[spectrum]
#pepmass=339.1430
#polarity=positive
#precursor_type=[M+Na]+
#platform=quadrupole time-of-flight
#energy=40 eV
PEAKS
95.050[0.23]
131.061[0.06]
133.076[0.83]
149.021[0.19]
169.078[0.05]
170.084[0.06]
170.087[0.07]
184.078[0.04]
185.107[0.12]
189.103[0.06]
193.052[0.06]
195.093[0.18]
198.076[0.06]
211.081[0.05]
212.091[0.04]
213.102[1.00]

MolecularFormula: C16H20N4O3. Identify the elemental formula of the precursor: C16H20N4NaO3+. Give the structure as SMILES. COCCc1noc(CN2CC(C)C(=O)Nc3ccccc32)n1.
